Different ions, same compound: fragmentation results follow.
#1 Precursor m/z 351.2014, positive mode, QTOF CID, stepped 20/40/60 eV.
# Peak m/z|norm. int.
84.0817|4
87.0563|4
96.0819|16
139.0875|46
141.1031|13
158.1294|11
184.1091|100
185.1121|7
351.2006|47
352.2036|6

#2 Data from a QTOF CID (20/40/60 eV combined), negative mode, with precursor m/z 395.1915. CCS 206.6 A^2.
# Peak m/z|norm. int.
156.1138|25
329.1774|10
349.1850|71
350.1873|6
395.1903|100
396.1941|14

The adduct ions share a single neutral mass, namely 350.1941 from 351.2014 as [M+H]+; 350.1933 from 395.1915 as [M+HCOO]-.
1. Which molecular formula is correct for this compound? C15H25F3N4O2
2. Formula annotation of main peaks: from the [M+H]+ precursor, 184.1091 C8H14N3O2+, 158.1294 C7H16N3O+, 141.1031 C7H13N2O+, 96.0819 C6H10N+, 84.0817 C5H10N+
3. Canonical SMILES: NC(=O)CN1CCC(NC(=O)NC2CCCC(C(F)(F)F)C2)CC1
